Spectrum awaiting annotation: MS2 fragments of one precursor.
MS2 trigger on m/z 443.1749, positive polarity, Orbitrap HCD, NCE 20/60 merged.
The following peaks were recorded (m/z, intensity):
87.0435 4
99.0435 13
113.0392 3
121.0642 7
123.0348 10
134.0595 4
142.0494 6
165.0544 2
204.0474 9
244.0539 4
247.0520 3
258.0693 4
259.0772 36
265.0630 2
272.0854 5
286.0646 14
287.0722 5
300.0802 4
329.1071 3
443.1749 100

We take [M+H]+, so the intact neutral weighs 443.1749 - 1.0073 = 442.1676 Da.
formula_candidates=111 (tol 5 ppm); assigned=C22H26N4O4S; error=+0.3 ppm; rdbe=12
Interpreting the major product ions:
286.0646 C14H12N3O2S+, loss of C8H15NO2
272.0854 C14H14N3OS+, loss of C8H13NO3
244.0539 C12H10N3OS+, loss of C10H17NO3
142.0494 C6H8NO3+, loss of C16H19N3OS
99.0435 C5H7O2+, loss of C17H20N4O2S
Structural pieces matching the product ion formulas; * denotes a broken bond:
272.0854 *c1cc2nc(N(C)C)n(-c3ccc(OC)cc3)c2s1
Q: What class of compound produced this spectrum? Organoheterocyclic compounds / Azoles
Structure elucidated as COc1ccc(-n2c(N(C)C)nc3cc(C(=O)N4CCC5(CC4)OCCO5)sc32)cc1; its formula is C22H26N4O4S.
